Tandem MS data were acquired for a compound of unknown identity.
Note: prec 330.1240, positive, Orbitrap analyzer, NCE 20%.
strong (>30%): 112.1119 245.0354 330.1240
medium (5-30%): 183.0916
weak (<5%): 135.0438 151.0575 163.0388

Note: [M+H]+ assumed; M = 330.1240 - 1.0073 = 329.1167 Da.
31 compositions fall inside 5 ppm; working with C15H18F3N3S (-1.9 ppm; RDBE 7).
Product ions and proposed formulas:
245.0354 C10H8F3N2S+, loss of piperidine (C5H11N)
112.1119 C7H14N+, loss of C8H5F3N2S
It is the C15H18F3N3S compound drawn as Cc1cc(C(F)(F)F)nc(SCCN2CCCCC2)c1C#N.
